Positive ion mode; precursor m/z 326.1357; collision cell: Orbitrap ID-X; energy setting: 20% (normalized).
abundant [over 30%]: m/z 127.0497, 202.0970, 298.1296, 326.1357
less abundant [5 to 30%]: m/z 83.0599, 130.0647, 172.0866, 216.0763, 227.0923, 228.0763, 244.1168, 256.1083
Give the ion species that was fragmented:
[M+H]+
Assigned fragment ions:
256.1083 C14H14N3O2+, 202.0970 C11H12N3O+, 83.0599 C4H7N2+
Formula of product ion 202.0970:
C11H12N3O+
Loss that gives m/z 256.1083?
CH2N4
Which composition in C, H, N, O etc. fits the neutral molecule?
C15H15N7O2
Propose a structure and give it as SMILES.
Cn1ccnc1C(=O)c1ccc(NC(=O)CCn2cnnn2)cc1
